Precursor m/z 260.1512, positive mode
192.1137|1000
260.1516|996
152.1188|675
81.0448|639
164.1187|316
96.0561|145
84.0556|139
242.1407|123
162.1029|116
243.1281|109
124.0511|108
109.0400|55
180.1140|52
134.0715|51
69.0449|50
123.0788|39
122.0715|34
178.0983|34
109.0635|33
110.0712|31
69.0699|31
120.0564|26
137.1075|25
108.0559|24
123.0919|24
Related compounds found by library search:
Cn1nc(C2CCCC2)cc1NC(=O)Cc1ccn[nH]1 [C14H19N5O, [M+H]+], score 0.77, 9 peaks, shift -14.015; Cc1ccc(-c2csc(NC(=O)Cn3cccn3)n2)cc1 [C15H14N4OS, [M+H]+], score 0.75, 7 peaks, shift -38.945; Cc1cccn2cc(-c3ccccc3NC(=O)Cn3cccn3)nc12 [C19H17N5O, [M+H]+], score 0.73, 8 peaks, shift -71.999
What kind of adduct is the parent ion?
[M+H]+
What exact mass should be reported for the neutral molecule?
259.1433
Which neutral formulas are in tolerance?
C10H18FN5O2 (-2.0 ppm), C13H17N5O (+2.4 ppm), C8H17F4N5 (+7.4 ppm), C12H21NO5 (+7.5 ppm); 8 CHNOPSFCl formulas within 10 ppm
Q: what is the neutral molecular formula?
C13H17N5O
Compound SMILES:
O=C(Cn1cccn1)Nc1cc(C2CCCC2)[nH]n1
Which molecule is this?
N-(5-cyclopentyl-1H-pyrazol-3-yl)-2-(1H-pyrazol-1-yl)acetamide
Instrument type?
Bruker timsTOF Pro 2
Which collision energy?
stepped 20/40/60 eV
CCS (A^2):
164.2
